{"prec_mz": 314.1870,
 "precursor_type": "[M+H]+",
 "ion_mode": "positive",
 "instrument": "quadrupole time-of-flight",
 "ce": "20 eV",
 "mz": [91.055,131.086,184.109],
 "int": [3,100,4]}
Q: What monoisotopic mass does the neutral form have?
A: 313.1790
Q: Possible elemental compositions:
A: C18H23N3O2 (+2.2 ppm), C8H24FN9OS (-3.6 ppm), C11H20FN9O (+7.1 ppm), C14H29ClFNO3 (-7.3 ppm), C13H21F2N7 (-9.3 ppm); 25 CHNOPSFCl formulas within 10 ppm
Q: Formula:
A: C18H23N3O2
Q: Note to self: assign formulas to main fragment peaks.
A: 184.109 C8H14N3O2+, 131.086 C10H11+
Q: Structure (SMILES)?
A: C1(c2nnc(C)o2)CN(CC(C)=Cc2ccccc2)CC(C)O1
